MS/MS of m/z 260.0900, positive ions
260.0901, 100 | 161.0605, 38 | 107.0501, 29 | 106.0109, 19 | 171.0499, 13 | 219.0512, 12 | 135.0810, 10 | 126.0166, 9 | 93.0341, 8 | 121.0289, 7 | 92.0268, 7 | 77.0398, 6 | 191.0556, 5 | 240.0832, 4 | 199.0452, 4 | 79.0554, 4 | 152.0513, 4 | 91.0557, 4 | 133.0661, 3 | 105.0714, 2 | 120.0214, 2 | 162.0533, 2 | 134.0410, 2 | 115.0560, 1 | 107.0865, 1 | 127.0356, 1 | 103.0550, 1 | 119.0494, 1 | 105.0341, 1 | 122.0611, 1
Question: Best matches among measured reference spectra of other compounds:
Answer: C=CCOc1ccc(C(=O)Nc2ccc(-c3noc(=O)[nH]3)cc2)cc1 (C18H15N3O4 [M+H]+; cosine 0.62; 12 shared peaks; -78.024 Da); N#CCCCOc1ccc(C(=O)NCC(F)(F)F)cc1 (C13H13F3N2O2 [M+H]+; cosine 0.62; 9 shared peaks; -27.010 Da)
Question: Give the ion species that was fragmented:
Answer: [M+H]+
Question: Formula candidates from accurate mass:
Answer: C8H14N5O3P (-2.7 ppm), C12H12F3NO2 (+2.7 ppm), C9H13N3O6 (+8.8 ppm), C7H13N7O2S (-9.3 ppm); 24 CHNOPSFCl formulas within 10 ppm
Question: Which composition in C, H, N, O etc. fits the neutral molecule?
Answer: C12H12F3NO2
Question: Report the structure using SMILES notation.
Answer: C=CCOc1ccc(C(=O)NCC(F)(F)F)cc1
Question: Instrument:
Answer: Bruker timsTOF Pro 2
Question: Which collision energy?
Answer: 20/40/60 eV combined
Question: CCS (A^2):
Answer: 155.6
